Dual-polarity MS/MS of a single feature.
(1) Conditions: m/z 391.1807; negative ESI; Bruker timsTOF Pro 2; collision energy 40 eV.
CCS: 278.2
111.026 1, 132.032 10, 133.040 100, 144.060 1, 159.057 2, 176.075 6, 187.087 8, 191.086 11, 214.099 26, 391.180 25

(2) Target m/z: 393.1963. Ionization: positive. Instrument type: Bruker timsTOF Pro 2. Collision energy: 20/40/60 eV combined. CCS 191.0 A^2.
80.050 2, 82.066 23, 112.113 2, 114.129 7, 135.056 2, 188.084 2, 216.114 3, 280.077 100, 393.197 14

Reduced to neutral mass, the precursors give 392.1880 from 391.1807 as [M-H]-; 392.1890 from 393.1963 as [M+H]+.
Formula	C19H28N4O3S
Fragments	from the [M+H]+ precursor, 280.077 C12H14N3O3S+, 114.129 C7H16N+, 82.066 C5H8N+
Smiles	CC1CC(C)CN(S(=O)(=O)N2CCC(n3c(=O)[nH]c4ccccc43)CC2)C1
